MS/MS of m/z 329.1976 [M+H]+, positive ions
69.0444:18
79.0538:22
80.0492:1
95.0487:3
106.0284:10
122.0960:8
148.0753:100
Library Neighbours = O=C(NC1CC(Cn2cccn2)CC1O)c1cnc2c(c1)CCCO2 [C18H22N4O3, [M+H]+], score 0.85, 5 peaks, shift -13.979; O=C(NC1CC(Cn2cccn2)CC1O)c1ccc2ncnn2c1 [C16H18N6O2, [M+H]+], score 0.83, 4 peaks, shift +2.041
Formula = C18H24N4O2
Fragments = 148.0753 C9H10NO+, 122.0960 C8H12N+, 106.0284 C6H4NO+, 79.0538 C6H7+, 69.0444 C3H5N2+
Smiles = O=C(NC1CC(Cn2cccn2)CC1O)c1cc2n(c1)CCCC2
Instrument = Orbitrap ID-X
Collision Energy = NCE 60%
